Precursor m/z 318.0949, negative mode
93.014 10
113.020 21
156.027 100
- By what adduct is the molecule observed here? [M-H]-
- Mass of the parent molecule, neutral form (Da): 319.1020
- Formulas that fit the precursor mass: C17H15F2NO3 (+0.6 ppm), C7H22ClN7OS2 (+1.9 ppm), C9H20ClF2N5OS (-7.3 ppm); 57 CHNOPSFCl formulas within 10 ppm
- Based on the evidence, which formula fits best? C17H15F2NO3
- Which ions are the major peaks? 156.027 C7H4F2NO-, 113.020 C6H3F2-, 93.014 C6H2F-
- Functional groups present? carboxylic acid, amide, benzene ring, aryl fluoride
- Identify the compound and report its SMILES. CC(CNC(=O)c1cc(F)cc(F)c1)(C(=O)O)c1ccccc1
- Which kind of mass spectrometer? Bruker timsTOF Pro 2
- Which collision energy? 40 eV
- Collision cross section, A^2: 171.8
